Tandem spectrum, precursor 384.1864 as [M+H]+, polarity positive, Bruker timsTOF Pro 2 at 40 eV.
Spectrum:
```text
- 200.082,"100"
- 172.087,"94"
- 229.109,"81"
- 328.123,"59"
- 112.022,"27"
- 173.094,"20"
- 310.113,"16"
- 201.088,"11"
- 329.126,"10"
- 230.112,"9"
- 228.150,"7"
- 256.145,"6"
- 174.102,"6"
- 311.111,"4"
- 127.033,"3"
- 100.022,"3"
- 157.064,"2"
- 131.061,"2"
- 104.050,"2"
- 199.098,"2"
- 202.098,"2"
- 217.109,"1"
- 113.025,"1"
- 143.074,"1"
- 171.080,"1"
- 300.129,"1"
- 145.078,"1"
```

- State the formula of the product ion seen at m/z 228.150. C14H18N3+
- Which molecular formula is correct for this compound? C20H25N5OS
- Give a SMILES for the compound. Cc1csc(CNC(=O)c2cc(C3CC3)nc3c2c(C)nn3C(C)(C)C)n1
